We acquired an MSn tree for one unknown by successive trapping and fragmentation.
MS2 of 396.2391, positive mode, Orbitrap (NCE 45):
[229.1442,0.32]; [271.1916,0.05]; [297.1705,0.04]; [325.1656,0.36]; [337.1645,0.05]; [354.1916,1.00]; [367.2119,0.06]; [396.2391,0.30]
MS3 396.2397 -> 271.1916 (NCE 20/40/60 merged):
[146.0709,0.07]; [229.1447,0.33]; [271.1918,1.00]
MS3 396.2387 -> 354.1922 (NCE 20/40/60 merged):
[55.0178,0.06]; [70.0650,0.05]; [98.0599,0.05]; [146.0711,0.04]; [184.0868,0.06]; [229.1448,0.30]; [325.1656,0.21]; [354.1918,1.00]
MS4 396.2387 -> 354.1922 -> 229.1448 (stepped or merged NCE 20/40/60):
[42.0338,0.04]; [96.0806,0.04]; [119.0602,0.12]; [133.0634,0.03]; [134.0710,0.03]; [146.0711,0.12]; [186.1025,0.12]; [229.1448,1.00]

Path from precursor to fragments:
C22H30N5O2+ -(C6H7NO2)-> C16H23N4+
C22H30N5O2+ -(C3H6)-> C19H24N5O2+ -(C6H7NO2)-> C13H17N4+
{"adduct": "[M+H]+", "formula": "C22H29N5O2", "smiles": "CC(C)n1c(N2CC3CN(C(=O)C4CCC(=O)NC4)CC3C2)nc2ccccc21"}
